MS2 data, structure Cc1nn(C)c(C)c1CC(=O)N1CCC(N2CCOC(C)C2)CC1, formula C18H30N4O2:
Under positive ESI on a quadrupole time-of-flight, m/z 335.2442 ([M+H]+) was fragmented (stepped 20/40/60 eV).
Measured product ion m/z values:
- 335.246 Th, 100 <C18H31N4O2+>
- 123.093 Th, 76 <C7H11N2+>
- 151.087 Th, 25 <C8H11N2O+>
- 234.161 Th, 5 <C13H20N3O+>
- 84.082 Th, 3 <C5H10N+>
- 185.165 Th, 3 <C10H21N2O+>
CCS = 176.5
